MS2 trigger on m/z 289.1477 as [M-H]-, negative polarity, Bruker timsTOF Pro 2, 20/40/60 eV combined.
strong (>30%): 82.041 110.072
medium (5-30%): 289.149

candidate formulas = C15H19FN4O (+2.4 ppm), C15H27FS2 (+4.0 ppm), C9H21F3N4O3 (-5.5 ppm), C16H28Cl2 (-6.3 ppm); 17 CHNOPSFCl formulas within 10 ppm
formula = C15H19FN4O
precursor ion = C15H18FN4O-
smiles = c1cc(C(C)NC(=O)Nc2ccnn2CC)cc(F)c1C
